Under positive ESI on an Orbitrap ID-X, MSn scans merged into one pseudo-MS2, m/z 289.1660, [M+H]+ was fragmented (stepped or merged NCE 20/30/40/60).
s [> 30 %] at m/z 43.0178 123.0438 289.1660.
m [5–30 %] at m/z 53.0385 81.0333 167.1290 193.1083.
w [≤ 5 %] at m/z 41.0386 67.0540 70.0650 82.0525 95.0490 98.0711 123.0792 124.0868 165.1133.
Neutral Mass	288.1586
Precursor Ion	C15H21N4O2+
Formula	C15H20N4O2
Rdbe	8
Smiles	Cc1cc(C(=O)N2CCN(c3nccn3C)CC2)c(C)o1
